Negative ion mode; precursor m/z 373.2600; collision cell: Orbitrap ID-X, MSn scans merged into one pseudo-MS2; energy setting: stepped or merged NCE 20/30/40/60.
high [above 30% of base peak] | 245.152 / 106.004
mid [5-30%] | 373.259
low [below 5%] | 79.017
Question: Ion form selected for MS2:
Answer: [M-H]-
Question: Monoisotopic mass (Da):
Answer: 374.2682
Question: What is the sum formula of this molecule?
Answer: C21H34N4O2
Question: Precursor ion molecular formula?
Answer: C21H33N4O2-
Question: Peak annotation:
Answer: 245.152 C14H19N3O-, 106.004 C4N3O-, 79.017 C3HN3-
Question: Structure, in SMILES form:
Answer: n1c(C2CCC(CCCC)CC2)oc(NCCCN2CCOCC2)c1C#N
